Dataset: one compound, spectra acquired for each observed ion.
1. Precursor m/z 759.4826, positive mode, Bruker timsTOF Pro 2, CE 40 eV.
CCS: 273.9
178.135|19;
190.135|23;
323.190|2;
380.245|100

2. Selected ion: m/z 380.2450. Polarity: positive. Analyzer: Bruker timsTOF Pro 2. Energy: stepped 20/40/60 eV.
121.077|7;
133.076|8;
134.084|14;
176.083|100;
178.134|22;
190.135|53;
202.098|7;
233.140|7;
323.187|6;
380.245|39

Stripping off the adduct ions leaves 379.2377 from 759.4826 as [2M+H]+; 379.2377 from 380.2450 as [M+H]+.
Give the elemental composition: C22H29N5O
Write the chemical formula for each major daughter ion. from the [M+H]+ precursor, 190.135 C11H16N3+, 178.134 C10H16N3+, 176.083 C9H10N3O+, 134.084 C8H10N2+, 133.076 C8H9N2+
Assigned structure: Cc1ccc2c(c1)CCN(C(=O)NCc1ccc(N3CCN(C)CC3)nc1)C2
